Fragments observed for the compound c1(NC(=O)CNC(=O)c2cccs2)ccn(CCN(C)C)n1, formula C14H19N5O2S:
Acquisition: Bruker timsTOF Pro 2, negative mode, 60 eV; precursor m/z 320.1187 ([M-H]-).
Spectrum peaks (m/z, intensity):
Mz: [81.0334, 82.9965, 90.0349, 94.9964, 108.0206, 112.0885]
rel: [655, 1000, 30, 32, 55, 27]
